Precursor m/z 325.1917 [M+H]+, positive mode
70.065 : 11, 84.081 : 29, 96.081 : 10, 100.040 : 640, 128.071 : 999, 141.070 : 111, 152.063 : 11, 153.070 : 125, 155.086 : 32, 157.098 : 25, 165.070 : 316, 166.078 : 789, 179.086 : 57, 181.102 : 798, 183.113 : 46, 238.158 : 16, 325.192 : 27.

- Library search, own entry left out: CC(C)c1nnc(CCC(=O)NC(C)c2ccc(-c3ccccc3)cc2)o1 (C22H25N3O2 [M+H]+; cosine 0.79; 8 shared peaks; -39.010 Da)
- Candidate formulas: C14H30Cl2N4 (-1.0 ppm), C20H24N2O2 (+2.0 ppm), C16H30ClFO3 (-7.2 ppm), C18H23F3N2 (+9.5 ppm), C17H25F5 (-9.9 ppm); 27 CHNOPSFCl formulas within 10 ppm
- So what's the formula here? C20H24N2O2
- Enter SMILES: C1COC(=O)N1CCCN1CCCC1c1cccc2ccccc12
- Can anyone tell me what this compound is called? 3-{3-[2-(naphthalen-1-yl)pyrrolidin-1-yl]propyl}-1,3-oxazolidin-2-one
- Instrument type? Bruker timsTOF Pro 2
- Which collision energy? 40 eV
- CCS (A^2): 173.9
